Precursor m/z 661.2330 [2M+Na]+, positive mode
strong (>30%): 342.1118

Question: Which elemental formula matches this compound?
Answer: C17H18FNO4
Question: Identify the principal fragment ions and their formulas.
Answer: 342.1118 C17H18FNNaO4+
Question: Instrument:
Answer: Bruker timsTOF Pro 2
Question: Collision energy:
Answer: 20 eV
Question: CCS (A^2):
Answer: 254.1
